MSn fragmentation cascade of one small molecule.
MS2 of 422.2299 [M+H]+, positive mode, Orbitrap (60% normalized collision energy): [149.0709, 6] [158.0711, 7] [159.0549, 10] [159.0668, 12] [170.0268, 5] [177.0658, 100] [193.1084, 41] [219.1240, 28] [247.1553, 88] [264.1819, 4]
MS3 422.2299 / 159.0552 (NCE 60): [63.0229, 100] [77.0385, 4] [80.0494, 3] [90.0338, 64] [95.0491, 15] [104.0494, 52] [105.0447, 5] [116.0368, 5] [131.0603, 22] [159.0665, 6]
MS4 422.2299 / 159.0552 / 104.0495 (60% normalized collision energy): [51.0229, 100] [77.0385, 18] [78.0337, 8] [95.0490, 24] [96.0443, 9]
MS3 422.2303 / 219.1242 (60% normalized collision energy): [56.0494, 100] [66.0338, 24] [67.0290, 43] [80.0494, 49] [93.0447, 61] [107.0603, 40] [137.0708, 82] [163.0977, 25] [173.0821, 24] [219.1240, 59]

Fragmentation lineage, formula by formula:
C22H28N7O2+, minus C13H21N5O gives C9H7N2O+, minus C2HNO gives C7H6N+
C22H28N7O2+, minus C11H13N3O gives C11H15N4O+
- Write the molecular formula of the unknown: C22H27N7O2
- Structure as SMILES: N1(c2cc(N3CCCC(NC(=O)c4cccc5[nH]c(C)nc45)C3)ncn2)CCOCC1
